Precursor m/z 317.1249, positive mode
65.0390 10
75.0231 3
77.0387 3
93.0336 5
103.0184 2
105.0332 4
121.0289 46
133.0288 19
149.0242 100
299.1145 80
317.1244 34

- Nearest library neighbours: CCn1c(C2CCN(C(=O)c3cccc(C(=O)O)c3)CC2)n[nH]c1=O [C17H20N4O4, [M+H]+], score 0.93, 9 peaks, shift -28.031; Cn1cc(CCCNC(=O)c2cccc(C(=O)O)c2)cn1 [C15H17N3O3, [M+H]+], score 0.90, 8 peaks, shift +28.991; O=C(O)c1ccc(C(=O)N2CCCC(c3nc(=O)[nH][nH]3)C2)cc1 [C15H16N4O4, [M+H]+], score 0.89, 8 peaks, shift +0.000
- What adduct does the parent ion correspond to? [M+H]+
- Formula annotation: C15H16N4O4
- Give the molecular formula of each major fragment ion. 299.1145 C15H15N4O3+; 149.0242 C8H5O3+; 133.0288 C8H5O2+; 121.0289 C7H5O2+; 65.0390 C5H5+
- Is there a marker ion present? 105.0332 = benzoyl, 77.0387 = phenyl
- Which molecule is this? 3-[3-(5-oxo-2,5-dihydro-1H-1,2,4-triazol-3-yl)piperidine-1-carbonyl]benzoic acid
- Connectivity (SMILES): O=C(O)c1cccc(C(=O)N2CCCC(c3nc(=O)[nH][nH]3)C2)c1
- Instrument: Bruker timsTOF Pro 2
- CE: stepped 20/40/60 eV
- CCS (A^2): 175.5
